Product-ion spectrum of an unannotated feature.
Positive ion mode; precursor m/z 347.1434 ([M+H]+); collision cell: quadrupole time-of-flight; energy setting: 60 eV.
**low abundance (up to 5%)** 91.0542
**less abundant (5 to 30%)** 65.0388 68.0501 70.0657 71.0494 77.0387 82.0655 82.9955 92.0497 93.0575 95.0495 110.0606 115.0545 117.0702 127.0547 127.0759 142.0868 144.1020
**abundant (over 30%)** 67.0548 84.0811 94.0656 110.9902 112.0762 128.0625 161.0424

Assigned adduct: [M+H]+. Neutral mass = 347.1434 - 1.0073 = 346.1361 Da.
Searched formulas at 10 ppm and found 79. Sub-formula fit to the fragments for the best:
C15H23FN2O4S -0.4 ppm, 98%
C11H22N8OS2 +0.9 ppm, 97%
C14H21F2N4O2P -2.6 ppm, 93%
C18H22N2O3S +2.9 ppm, 100%
C10H18N8O6 +3.4 ppm, 91%
Coverage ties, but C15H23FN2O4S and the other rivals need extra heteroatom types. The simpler C18H22N2O3S is right (+2.9 ppm; RDBE 9).
The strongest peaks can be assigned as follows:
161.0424 C10H9S+, loss of C8H14N2O3
112.0762 C6H10NO+, loss of C12H13NO2S
94.0656 C6H8N+, loss of C12H15NO3S
84.0811 C5H10N+, loss of C13H13NO3S; tetrahydropyridinium (piperidine type)
67.0548 C5H7+, loss of C13H16N2O3S
Annotation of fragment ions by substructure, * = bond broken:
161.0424 *CCc1csc2ccccc12
84.0811 *C1CCN(*)CC1
So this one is methyl 1-{[2-(1-benzothiophen-3-yl)ethyl]carbamoyl}piperidine-4-carboxylate, C18H22N2O3S, with SMILES COC(=O)C1CCN(C(=O)NCCc2csc3ccccc23)CC1.
